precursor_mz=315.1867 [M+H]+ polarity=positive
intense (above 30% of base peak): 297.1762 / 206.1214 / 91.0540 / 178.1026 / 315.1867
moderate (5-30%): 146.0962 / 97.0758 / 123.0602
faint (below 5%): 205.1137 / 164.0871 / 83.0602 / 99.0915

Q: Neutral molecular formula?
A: C19H23FN2O
Q: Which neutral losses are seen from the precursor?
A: H2O (water) to 297.1762
Q: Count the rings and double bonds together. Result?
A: 9
Q: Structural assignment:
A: c1(CN2CCN(CC(O)c3ccc(F)cc3)CC2)ccccc1
Q: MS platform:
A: Orbitrap ID-X
Q: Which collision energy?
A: 30% (normalized)
